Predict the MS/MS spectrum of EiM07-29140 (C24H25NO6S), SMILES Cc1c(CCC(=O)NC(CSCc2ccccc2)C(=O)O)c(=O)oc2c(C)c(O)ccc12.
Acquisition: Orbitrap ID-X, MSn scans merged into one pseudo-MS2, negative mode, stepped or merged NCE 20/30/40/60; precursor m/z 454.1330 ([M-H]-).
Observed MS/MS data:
41.0030=35.8 = C2HO-
67.0186=19.5
84.0451=13.6 = C4H6NO-
123.0268=57.2 = C7H7S-
133.0654=4.1 = C9H9O-
145.0653=5.6 = C10H9O-
147.0446=5.1 = C9H7O2-
149.0601=12.6 = C9H9O2-
157.0652=12.0 = C11H9O-
173.0601=5.3 = C11H9O2-
189.0548=51.5 = C11H9O3-
201.0548=47.6 = C12H9O3-
202.0627=20.7 = C12H10O3-
215.0703=9.7 = C13H11O3-
217.0861=11.9 = C13H13O3-
286.1071=100.0 = C16H16NO4-
